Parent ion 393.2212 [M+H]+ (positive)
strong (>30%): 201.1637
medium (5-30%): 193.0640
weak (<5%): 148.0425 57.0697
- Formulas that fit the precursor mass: C21H32N2O3S (+1.4 ppm), C26H29FO2 (-3.1 ppm), C17H32N2O8 (-5.0 ppm); 30 CHNOPSFCl formulas within 5 ppm
- Give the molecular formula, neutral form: C21H32N2O3S
- Identify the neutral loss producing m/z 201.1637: C6H12N2O3S
- Resolved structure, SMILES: CC(C)(C)c1ccc(C2(NC(=O)CN3CCS(=O)(=O)CC3)CCCC2)cc1
- Which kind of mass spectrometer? Orbitrap ID-X
- Which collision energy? NCE 20
